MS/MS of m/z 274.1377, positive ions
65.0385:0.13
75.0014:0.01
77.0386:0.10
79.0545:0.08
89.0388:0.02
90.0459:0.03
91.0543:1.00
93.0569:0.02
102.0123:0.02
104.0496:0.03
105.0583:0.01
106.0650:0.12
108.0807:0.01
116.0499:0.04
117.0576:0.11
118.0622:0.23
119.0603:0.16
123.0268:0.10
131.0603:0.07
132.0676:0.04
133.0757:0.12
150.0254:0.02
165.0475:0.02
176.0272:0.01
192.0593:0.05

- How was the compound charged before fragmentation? [M+H]+
- Give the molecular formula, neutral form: C15H19N3S
- Major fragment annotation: 91.0543 C7H7+, 77.0386 C6H5+, 65.0385 C5H5+
- Indicative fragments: 77.0386 = phenyl
- Write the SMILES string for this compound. n1cn(-c2ccccc2C)c(SCC2(C)CCC2)n1
- What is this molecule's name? 3-{[(1-methylcyclobutyl)methyl]sulfanyl}-4-(2-methylphenyl)-4H-1,2,4-triazole
- MS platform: Bruker timsTOF Pro 2
- Collision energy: 60 eV
- CCS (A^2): 164.3
